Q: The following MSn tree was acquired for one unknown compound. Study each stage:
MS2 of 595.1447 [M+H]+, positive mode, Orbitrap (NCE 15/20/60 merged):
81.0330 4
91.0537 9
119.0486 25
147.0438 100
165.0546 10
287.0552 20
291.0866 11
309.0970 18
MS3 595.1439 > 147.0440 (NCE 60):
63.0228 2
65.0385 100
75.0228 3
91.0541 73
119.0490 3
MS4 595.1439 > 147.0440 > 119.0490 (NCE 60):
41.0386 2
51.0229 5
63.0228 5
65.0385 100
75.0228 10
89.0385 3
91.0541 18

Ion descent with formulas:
C30H27O13+ -(C21H20O11)-> C9H7O2+ -(CO)-> C8H7O+
- Which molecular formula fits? C30H26O13
- What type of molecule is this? Flavonoid glycosides
- Best-matching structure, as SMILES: O=C(C=Cc1ccc(O)cc1)OCC1OC(Oc2c(-c3ccc(O)cc3)oc3cc(O)cc(O)c3c2=O)C(O)C(O)C1O
- Name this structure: Tiliroside
- Documented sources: Quercus ilex, Phlomoides spectabilis, Pteridium aquilinum and others
